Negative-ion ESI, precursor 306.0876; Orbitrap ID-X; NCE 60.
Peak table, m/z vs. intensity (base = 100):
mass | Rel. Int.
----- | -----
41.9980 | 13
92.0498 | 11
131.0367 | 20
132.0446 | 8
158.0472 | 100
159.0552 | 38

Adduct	[M-H]-
Neutral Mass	307.0957
Formula	C17H13N3O3
Smiles	Nc1nc2cc3c(cc2cc1C(=O)Nc1ccccc1)OCO3
